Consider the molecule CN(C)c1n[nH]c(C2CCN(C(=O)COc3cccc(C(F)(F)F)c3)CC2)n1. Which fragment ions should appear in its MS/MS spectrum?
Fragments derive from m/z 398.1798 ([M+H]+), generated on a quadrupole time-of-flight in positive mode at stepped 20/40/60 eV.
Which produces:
1) 126.0905; 5 C7H12NO+
2) 139.0982; 46 C6H11N4+
3) 145.0265; 6 C7H4F3+
4) 165.1139; 9 C8H13N4+
5) 175.0370; 3 C8H6F3O+
6) 194.1404; 13 C9H16N5+
7) 378.1735; 9 C18H22F2N5O2+
8) 398.1819; 100 C18H23F3N5O2+
